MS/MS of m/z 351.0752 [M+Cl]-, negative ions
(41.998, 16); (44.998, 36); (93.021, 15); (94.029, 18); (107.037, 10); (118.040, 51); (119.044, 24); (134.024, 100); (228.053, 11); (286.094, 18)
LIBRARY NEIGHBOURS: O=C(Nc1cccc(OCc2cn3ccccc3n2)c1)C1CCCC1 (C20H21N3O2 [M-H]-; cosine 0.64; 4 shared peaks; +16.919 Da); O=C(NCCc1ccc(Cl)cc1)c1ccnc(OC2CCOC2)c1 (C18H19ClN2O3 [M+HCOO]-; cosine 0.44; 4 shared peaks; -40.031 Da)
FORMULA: C16H16N2O5
PRECURSOR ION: C16H16ClN2O5-
DIAGNOSTIC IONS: 41.998 = cyanate
RDBE: 10
SMILES: COCCOc1cc(C(=O)Nc2ccc3c(c2)OCO3)ccn1
INSTRUMENT: Orbitrap ID-X
COLLISION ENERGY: 60% (normalized)
